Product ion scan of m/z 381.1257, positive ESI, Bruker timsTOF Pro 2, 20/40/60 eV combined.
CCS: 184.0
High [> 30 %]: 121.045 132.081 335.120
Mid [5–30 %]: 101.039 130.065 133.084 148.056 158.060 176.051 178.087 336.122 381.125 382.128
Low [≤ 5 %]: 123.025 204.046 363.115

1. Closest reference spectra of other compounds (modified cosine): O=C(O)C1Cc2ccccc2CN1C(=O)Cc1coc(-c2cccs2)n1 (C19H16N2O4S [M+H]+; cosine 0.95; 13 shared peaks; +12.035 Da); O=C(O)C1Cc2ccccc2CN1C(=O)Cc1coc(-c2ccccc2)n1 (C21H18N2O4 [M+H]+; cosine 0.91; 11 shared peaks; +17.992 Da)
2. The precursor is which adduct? [M+H]+
3. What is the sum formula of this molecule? C21H17FN2O4
4. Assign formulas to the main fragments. 335.120 C20H16FN2O2+; 132.081 C9H10N+; 130.065 C9H8N+
5. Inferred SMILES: O=C(O)C1Cc2ccccc2CN1C(=O)Cc1coc(-c2ccc(F)cc2)n1
6. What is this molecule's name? 2-{2-[2-(4-fluorophenyl)-1,3-oxazol-4-yl]acetyl}-1,2,3,4-tetrahydroisoquinoline-3-carboxylic acid
